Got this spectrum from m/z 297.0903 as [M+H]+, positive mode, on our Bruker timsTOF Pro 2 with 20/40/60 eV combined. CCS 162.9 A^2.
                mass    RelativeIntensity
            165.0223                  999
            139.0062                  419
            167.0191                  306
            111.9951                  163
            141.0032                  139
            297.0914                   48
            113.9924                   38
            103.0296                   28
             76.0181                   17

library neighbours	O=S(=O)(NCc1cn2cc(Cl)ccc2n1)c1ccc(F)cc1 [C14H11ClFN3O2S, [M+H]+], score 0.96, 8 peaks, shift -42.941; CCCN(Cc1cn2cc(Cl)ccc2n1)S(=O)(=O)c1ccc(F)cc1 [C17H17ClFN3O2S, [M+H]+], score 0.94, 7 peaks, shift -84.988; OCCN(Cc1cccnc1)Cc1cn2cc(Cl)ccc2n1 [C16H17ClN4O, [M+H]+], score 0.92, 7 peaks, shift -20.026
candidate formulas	C16H13ClN4 (+0.5 ppm), C15H17ClO4 (+5.0 ppm), C13H13FN2O5 (+7.3 ppm), C10H17ClF4O3 (+9.4 ppm); 49 CHNOPSFCl formulas within 10 ppm
formula	C16H13ClN4
precursor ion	C16H14ClN4+
smiles	N#Cc1ccc(CNCc2cn3cc(Cl)ccc3n2)cc1
name	4-{[({6-chloroimidazo[1,2-a]pyridin-2-yl}methyl)amino]methyl}benzonitrile
